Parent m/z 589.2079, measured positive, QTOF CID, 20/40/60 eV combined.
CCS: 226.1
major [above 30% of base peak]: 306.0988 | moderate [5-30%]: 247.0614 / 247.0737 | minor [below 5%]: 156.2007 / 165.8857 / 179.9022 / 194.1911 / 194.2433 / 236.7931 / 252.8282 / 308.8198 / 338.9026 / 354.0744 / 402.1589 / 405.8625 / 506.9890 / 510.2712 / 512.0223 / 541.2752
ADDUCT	[2M+Na]+
FORMULA	C13H18ClN3O2
